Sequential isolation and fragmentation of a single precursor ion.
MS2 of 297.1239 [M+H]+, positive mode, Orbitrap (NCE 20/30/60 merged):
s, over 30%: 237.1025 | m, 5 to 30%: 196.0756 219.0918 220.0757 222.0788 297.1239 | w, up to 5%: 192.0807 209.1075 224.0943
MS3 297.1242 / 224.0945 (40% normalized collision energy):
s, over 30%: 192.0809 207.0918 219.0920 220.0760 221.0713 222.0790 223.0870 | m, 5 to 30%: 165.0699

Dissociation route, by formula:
C17H17N2O3+, minus C3H5O2 gives C14H12N2O+
{"formula": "C17H16N2O3", "smiles": "Cc1c[nH]c(C=C2C(=O)Nc3ccccc32)c1CCC(=O)O"}
